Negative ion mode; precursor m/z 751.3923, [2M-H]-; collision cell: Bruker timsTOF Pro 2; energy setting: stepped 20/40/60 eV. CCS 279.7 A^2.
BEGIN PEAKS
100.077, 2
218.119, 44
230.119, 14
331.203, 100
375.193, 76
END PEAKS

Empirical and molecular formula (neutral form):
C20H28N2O5
What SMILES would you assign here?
c1cc(C(NC(=O)C2CCCN(C(=O)C(C)(C)C)C2)C(=O)O)ccc1OC
